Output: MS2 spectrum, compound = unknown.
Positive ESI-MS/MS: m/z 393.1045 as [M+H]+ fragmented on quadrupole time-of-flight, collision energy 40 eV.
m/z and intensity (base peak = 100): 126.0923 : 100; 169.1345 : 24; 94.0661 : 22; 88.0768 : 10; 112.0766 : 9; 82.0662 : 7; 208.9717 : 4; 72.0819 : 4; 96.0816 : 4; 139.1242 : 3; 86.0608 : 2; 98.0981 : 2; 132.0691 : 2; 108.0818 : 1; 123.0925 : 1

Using [M+H]+, the arithmetic 393.1045 - 1.0073 gives 392.0972 Da for M.
Allowing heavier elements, C16H21BrN6O fits at +3.1 ppm (RDBE 9).
Interpretation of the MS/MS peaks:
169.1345 C9H17N2O+, loss of C7H5BrN4
126.0923 C7H12NO+, loss of C9H10BrN5
112.0766 C6H10NO+, loss of C10H12BrN5
94.0661 C6H8N+, loss of C10H14BrN5O
88.0768 C4H10NO+, loss of C12H12BrN5
82.0662 C5H8N+, loss of C11H14BrN5O
72.0819 C4H10N+, loss of C12H12BrN5O
Annotation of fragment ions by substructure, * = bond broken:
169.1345 *CN1CCOC2CCN(C)CC21
126.0923 *COC1CCN(C)CC1*
112.0766 *OC1CCN(C)CC1*
94.0661 *C1CCN(C)CC1*
Taken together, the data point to CN1CCC2OCCN(Cc3nnnn3-c3ccccc3Br)C2C1 (C16H21BrN6O).
